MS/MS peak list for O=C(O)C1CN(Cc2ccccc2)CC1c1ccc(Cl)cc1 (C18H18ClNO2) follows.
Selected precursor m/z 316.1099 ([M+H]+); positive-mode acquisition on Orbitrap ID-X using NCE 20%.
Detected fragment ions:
[91.054 | 68; 224.047 | 7; 298.099 | 8; 316.110 | 100]
